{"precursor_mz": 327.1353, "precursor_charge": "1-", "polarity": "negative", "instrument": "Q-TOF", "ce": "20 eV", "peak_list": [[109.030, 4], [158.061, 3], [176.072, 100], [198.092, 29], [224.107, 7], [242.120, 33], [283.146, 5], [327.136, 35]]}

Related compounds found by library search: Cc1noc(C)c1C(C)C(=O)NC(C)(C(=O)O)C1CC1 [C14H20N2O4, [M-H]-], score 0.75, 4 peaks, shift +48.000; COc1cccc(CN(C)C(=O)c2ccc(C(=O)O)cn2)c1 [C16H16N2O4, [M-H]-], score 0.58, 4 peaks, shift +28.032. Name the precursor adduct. [M-H]-. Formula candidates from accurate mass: C18H20N2O4 (+0.8 ppm), C13H21ClN6O2 (+3.4 ppm), C8H22Cl2N10 (+6.0 ppm); 51 CHNOPSFCl formulas within 10 ppm. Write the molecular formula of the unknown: C18H20N2O4. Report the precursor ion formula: C18H19N2O4-. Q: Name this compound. 2-[2-(3,5-dimethyl-1,2-oxazol-4-yl)propanoyl]-1,2,3,4-tetrahydroisoquinoline-3-carboxylic acid. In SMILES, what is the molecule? Cc1noc(C)c1C(C)C(=O)N1Cc2ccccc2CC1C(=O)O.
